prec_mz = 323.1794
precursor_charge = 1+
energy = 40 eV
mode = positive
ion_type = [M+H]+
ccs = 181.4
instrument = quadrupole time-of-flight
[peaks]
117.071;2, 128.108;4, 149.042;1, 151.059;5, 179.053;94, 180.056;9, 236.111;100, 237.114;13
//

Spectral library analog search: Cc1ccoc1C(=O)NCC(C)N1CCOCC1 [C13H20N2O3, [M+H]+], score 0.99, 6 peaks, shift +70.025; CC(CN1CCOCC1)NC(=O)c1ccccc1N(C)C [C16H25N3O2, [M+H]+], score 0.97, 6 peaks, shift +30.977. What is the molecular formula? C17H26N2O2S. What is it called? 6-methyl-N-[1-(morpholin-4-yl)propan-2-yl]-4,5,6,7-tetrahydro-1-benzothiophene-3-carboxamide. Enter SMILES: c12scc(C(=O)NC(C)CN3CCOCC3)c1CCC(C)C2.
